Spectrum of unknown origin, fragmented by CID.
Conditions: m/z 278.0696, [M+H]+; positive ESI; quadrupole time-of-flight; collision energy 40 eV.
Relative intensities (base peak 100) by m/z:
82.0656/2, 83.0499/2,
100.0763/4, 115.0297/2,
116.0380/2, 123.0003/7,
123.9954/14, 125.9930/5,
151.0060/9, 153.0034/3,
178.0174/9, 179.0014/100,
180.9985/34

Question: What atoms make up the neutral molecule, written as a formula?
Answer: C13H12ClN3O2
Question: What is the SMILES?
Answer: n1[nH]c2ccc(Cl)cc2c1C(=O)N1C2COCC1C2
